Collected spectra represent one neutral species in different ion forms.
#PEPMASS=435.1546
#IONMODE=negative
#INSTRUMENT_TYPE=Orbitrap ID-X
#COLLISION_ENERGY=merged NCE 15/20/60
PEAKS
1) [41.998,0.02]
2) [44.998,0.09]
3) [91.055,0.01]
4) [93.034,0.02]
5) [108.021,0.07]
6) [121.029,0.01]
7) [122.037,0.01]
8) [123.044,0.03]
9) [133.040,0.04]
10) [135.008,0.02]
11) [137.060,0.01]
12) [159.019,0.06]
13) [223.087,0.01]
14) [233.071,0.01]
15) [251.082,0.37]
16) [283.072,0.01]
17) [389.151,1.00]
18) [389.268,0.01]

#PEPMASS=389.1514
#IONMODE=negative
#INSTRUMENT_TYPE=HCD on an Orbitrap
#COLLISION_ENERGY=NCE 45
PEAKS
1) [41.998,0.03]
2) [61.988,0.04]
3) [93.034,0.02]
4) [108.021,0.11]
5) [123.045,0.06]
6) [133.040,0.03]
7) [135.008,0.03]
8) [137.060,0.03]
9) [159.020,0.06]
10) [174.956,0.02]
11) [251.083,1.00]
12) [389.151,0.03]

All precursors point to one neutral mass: 390.1564 from 435.1546 as [M+HCOO]-; 390.1587 from 389.1514 as [M-H]-.
Q: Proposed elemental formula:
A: C23H22N2O4
Q: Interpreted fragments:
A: from the [M-H]- precursor, 251.083 C15H11N2O2-, 159.020 C8H3N2O2-, 137.060 C8H9O2-, 123.045 C7H7O2-
Q: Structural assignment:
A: COc1cccc(OC)c1C(=O)Nc1cccc(NC(=O)c2ccccc2C)c1
